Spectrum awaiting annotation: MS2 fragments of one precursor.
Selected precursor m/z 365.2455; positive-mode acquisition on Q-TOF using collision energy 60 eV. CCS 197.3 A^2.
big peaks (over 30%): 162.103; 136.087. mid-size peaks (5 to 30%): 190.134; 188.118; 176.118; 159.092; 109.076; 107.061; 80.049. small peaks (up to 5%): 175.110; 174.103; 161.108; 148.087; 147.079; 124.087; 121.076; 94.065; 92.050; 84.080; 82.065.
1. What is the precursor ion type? [M+H]+
2. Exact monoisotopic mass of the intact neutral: 364.2375
3. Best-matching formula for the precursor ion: C21H29N6+
4. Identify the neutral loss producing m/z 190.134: C10H13N3
5. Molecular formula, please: C21H28N6
6. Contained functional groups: aniline nitrogen, piperidine, pyrimidine
7. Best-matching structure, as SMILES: CCc1cc(N2CCC(Nc3nc(C4CC4)nc4c3CCC4)CC2)ncn1
